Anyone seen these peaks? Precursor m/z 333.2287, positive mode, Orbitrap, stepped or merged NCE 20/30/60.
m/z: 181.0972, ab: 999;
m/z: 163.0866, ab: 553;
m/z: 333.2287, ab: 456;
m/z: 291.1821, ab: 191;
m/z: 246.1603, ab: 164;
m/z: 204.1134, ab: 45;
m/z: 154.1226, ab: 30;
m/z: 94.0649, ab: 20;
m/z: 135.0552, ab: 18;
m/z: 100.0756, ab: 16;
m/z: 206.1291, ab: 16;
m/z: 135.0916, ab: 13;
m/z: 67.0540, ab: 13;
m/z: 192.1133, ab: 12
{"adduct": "[M+H]+", "formula": "C18H28N4O2", "precursor_ion": "C18H29N4O2+", "fragments": "291.1821 C15H23N4O2+; 181.0972 C9H13N2O2+; 163.0866 C9H11N2O+", "smiles": "CC1CN(C(=O)c2nn(C)c3c2CCCC3)CC1N1CCOCC1"}
